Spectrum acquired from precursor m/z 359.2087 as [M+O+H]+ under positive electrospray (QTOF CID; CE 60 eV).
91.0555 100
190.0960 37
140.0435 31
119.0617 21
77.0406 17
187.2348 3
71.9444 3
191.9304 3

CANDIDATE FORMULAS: C14H29F3N4S (0.0 ppm), C19H26N4O2 (+2.7 ppm), C14H26F4N4O (+6.5 ppm), C13H31ClN4O4 (+9.1 ppm), C17H25F3N4 (+9.9 ppm); 33 CHNOPSFCl formulas within 10 ppm
FORMULA: C19H26N4O2
DIAGNOSTIC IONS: 91.0555 = benzyl/tropylium
GROUPS: amide, methoxy, tertiary amine, benzene ring, pyrrolidine, pyrazole
SMILES: c1cc(NC(=O)C2CN(Cc3ccccc3)CC2C)nn1CCOC
NAME: (3S,4S)-1-benzyl-N-[1-(2-methoxyethyl)-1H-pyrazol-3-yl]-4-methylpyrrolidine-3-carboxamide
